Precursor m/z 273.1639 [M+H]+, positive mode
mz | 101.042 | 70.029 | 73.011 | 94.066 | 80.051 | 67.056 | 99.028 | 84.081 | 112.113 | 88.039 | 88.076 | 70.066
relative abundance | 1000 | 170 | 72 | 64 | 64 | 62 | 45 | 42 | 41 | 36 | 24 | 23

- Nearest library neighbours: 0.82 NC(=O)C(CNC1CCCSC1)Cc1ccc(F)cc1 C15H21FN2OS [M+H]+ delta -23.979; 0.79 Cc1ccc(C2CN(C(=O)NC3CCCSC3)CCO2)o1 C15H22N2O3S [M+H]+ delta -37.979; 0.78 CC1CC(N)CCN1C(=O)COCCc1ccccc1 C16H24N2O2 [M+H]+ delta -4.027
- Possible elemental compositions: C13H21F5 (+1.0 ppm), C13H24N2O2S (+2.8 ppm), C10H23ClF2N4 (-4.8 ppm); 11 CHNOPSFCl formulas within 10 ppm
- Give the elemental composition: C13H24N2O2S
- Peak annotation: 101.042 C5H9S+; 73.011 C3H5S+; 70.029 C3H4NO+
- Canonical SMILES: CCC1(C)CN(C(=O)NCC2CCCS2)CCO1
- MS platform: Bruker timsTOF Pro 2
- Energy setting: 60 eV
- Collision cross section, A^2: 163.2
